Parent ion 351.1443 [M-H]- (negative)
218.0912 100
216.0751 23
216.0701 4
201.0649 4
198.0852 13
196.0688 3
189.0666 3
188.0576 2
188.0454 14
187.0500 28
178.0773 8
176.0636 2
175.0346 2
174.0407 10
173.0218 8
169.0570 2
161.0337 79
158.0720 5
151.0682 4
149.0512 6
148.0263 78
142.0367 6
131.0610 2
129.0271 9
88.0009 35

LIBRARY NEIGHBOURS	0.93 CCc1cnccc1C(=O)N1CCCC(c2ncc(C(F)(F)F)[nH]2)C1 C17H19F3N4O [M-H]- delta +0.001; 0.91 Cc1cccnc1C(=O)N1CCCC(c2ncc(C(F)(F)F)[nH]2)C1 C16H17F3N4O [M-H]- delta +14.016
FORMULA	C17H19F3N4O
FRAGMENTS	218.0912 C9H11F3N3-, 216.0751 C9H9F3N3-, 198.0852 C9H10F2N3-, 188.0454 C7H5F3N3-, 187.0500 C8H6F3N2-, 174.0407 C7H5F3N2-, 161.0337 C6H4F3N2-, 148.0263 C5H3F3N2-
GROUPS	amide; pyridine; piperidine; imidazole; trifluoromethyl
SMILES	CCc1cccnc1C(=O)N1CCCC(c2ncc(C(F)(F)F)[nH]2)C1
INSTRUMENT	Bruker timsTOF Pro 2
COLLISION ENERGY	60 eV
CCS	177.3
